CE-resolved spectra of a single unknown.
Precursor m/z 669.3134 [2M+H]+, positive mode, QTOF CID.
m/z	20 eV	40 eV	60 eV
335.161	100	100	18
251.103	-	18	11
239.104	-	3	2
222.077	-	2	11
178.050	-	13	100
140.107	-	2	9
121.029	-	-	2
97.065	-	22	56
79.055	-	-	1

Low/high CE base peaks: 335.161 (C17H23N2O5+) / 178.050 (C9H8NO3+).
State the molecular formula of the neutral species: C17H22N2O5
Structure, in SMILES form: NC(=O)COc1cccc(C(=O)N2CCOC3(CCCOC3)C2)c1
